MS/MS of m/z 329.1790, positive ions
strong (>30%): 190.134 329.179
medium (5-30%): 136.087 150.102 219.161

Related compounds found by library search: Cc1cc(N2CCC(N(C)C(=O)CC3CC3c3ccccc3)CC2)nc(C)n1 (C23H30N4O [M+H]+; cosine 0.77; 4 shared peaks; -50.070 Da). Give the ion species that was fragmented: [M+H]+. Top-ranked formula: C18H24N4S. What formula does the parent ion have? C18H25N4S+. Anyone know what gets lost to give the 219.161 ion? C6H6S. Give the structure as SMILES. Cc1cc(C)nc(N2CCC(N3CCc4sccc4C3)CC2)n1. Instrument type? Orbitrap ID-X. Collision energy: NCE 20%.
